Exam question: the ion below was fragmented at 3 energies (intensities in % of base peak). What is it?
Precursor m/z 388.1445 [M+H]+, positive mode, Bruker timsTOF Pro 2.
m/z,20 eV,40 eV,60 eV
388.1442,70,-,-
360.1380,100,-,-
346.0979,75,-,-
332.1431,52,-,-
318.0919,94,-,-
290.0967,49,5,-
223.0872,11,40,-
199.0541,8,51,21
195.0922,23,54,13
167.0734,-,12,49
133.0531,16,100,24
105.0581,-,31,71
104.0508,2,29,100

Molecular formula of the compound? C18H21N5O3S. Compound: 2-(1H-1,2,3-benzotriazol-1-yl)-N-{4-[methyl(propan-2-yl)sulfamoyl]phenyl}acetamide. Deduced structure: CC(C)N(C)S(=O)(=O)c1ccc(NC(=O)Cn2nnc3ccccc32)cc1.
